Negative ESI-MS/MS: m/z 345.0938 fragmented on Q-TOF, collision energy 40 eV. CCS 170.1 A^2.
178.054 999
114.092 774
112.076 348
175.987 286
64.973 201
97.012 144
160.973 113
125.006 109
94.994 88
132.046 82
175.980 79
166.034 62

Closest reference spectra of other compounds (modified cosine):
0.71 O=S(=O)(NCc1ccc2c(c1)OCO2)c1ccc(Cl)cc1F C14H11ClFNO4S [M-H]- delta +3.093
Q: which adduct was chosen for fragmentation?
[M-H]-
Monoisotopic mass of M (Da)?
346.1021
Elemental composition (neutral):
C14H22N2O4S2
PRECURSOR_FORMULA:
C14H21N2O4S2-
Which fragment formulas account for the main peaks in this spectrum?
178.054 C6H12NO3S-, 114.092 C6H12NO-, 112.076 C6H10NO-
Proposed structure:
CC(=O)NCCc1ccc(S(=O)(=O)N2CC(C)C(CO)C2)s1
So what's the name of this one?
N-[2-(5-{[(3S,4S)-3-(hydroxymethyl)-4-methylpyrrolidin-1-yl]sulfonyl}thiophen-2-yl)ethyl]acetamide
